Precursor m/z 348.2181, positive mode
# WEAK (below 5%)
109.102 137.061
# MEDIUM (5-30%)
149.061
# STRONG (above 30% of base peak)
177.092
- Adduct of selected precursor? [M+H]+
- what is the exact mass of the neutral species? 347.2097
- Possible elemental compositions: C17H30FNO5 (+0.1 ppm), C20H29NO4 (+3.4 ppm), C18H26FN5O (-3.8 ppm), C18H31F2NOS (+4.0 ppm), C13H26FN7O3 (+7.8 ppm); 21 CHNOPSFCl formulas within 10 ppm
- MolecularFormula: C20H29NO4
- Compute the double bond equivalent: 7
- 2D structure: CC1(C)CC(NC(=O)C(C)(C)c2ccc3c(c2)OCCO3)C(C)(C)O1
- Name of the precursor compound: 2-(2,3-dihydro-1,4-benzodioxin-6-yl)-2-methyl-N-(2,2,5,5-tetramethyloxolan-3-yl)propanamide
- Instrument: Bruker timsTOF Pro 2
- Collision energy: 40 eV
- Collision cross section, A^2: 185.2
